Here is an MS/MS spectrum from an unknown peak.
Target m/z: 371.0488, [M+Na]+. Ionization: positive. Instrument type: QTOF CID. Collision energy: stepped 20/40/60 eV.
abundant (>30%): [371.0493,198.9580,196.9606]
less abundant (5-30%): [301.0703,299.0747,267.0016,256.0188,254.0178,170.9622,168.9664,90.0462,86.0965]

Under [M+Na]+, neutral M equals 371.0488 - 22.9892 = 348.0596 Da.
Allowing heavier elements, C15H17BrN4O fits at +2.9 ppm (RDBE 9).
Diagnostic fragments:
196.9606 C8H6BrO+, loss of C7H11N4Na
168.9664 C7H6Br+, loss of C8H11N4NaO
90.0462 C7H6+, loss of C8H11BrN4NaO
What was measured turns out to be C1(n2cnnc2CCNC(=O)c2cccc(Br)c2C)CC1, i.e. C15H17BrN4O.
